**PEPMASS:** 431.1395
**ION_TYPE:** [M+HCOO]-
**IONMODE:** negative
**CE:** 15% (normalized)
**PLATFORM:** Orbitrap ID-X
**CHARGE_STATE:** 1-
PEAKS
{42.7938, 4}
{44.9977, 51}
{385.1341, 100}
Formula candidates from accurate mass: C19H22N4O3S (+0.1 ppm), C14H25F2N2O6P (-1.4 ppm), C17H29Cl2FO4 (-3.6 ppm), C10H23ClN8O6 (-4.2 ppm); 58 CHNOPSFCl formulas within 5 ppm. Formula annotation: C19H22N4O3S. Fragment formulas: 385.1341 C19H21N4O3S-. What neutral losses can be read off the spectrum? CH2O2 (formic acid from the adduct) to 385.1341. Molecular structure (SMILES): CC1Oc2ccccc2N(CC(=O)NC2CCN(c3nccs3)CC2)C1=O.
